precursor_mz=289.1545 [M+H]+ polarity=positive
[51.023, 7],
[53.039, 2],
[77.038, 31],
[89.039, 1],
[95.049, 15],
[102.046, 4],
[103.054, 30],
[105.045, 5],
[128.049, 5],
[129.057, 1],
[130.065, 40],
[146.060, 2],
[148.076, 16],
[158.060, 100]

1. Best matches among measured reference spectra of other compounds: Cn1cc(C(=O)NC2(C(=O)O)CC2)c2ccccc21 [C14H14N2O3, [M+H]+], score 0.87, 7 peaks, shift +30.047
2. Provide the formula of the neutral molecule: C16H20N2O3
3. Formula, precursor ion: C16H21N2O3+
4. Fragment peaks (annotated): 158.060 C10H8NO+; 130.065 C9H8N+; 128.049 C9H6N+; 95.049 C6H7O+; 77.038 C6H5+; 51.023 C4H3+
5. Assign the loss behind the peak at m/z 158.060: C6H13NO2
6. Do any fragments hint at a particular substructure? 77.038 = phenyl
7. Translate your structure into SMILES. CCC(C)C(NC(=O)c1ccc2c(ccn2C)c1)C(=O)O
8. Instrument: Orbitrap ID-X, MSn scans merged into one pseudo-MS2
9. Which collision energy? stepped or merged NCE 15/20/40/60
